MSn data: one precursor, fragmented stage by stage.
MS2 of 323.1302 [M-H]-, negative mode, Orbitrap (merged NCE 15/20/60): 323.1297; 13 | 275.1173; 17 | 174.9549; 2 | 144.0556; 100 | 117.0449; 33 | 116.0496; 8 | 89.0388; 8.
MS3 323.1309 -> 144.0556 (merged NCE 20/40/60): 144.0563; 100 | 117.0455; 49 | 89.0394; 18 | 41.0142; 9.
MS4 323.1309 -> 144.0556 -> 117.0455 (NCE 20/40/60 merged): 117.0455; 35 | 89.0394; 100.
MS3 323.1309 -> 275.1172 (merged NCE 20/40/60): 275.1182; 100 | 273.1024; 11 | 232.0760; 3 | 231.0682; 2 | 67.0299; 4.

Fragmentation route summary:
C18H16FN4O- -(C10H10FNO)-> C8H6N3- -(CHN)-> C7H5N2-
C18H16FN4O- -(FHN2)-> C18H15N2O-
Elemental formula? C18H17FN4O
Structure, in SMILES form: Cc1cccc(C(=O)NCCn2cc(-c3ccccc3)nn2)c1F
